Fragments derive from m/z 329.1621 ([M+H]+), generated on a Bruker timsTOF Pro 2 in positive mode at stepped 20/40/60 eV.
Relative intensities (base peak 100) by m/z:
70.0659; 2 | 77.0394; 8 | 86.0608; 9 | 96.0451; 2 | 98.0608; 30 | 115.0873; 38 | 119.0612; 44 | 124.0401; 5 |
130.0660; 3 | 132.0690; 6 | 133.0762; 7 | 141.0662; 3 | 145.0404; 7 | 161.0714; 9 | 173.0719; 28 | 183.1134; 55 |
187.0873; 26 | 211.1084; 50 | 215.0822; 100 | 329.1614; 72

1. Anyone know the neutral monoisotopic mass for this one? 328.1535
2. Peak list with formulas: 215.0822 C12H11N2O2+, 187.0873 C11H11N2O+, 183.1134 C9H15N2O2+, 173.0719 C10H9N2O+, 161.0714 C9H9N2O+, 119.0612 C7H7N2+, 115.0873 C5H11N2O+, 98.0608 C5H8NO+
3. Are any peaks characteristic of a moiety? 77.0394 = phenyl
4. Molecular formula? C17H20N4O3
5. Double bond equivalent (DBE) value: 10
6. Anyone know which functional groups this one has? amide; benzene ring; pyrrolidine
7. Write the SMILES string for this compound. NC(=O)C1CCN(C(=O)CCCc2nc(-c3ccccc3)no2)C1
8. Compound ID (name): 1-[4-(3-phenyl-1,2,4-oxadiazol-5-yl)butanoyl]pyrrolidine-3-carboxamide
